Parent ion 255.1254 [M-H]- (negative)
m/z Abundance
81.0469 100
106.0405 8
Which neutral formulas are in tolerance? C14H16N4O (+1.0 ppm), C8H18F2N4O3 (-7.9 ppm), C9H22FN2O3P (-9.9 ppm); 14 CHNOPSFCl formulas within 10 ppm. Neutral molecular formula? C14H16N4O. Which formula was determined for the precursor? C14H15N4O-. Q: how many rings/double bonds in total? 9. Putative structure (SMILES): Cc1[nH]cnc1C(=O)NC1Cc2ccccc2C1N. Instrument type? Bruker timsTOF Pro 2. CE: 60 eV. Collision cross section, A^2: 165.1.
